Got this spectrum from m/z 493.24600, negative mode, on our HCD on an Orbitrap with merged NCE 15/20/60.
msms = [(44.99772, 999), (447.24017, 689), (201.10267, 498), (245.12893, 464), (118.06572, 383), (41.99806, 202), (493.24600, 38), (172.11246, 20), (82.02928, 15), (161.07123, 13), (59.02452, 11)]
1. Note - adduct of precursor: [M+HCOO]-
2. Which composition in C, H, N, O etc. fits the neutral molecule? C26H32N4O3
3. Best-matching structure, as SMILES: CC(NC(=O)N1CC(c2ccccc2)C2COCCC21)c1ccc(NC(=O)NC2CC2)cc1
